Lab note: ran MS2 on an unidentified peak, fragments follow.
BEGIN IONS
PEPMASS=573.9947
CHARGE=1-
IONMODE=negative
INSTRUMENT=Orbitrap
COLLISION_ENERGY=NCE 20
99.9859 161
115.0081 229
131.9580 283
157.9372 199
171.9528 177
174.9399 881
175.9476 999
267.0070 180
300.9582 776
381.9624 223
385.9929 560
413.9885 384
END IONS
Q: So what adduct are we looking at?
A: [M-H]-
Q: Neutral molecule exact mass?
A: 575.0021
Q: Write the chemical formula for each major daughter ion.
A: 175.9476 C4H2NO3S2-; 171.9528 C5H2NO2S2-; 157.9372 C4NO2S2-; 131.9580 C3H2NOS2-; 115.0081 C2H3N4S-
Q: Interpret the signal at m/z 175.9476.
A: C4H2NO3S2-
Q: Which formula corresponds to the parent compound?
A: C17H17N7O8S4
Q: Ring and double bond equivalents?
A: 13
Q: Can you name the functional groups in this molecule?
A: carboxylic acid, amide, lactam, methoxy, thioether
Q: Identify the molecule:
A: cefotetan
Q: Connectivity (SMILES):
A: COC1(NC(=O)C2SC(=C(C(N)=O)C(=O)O)S2)C(=O)N2C(C(=O)O)=C(CSc3nnnn3C)CSC21
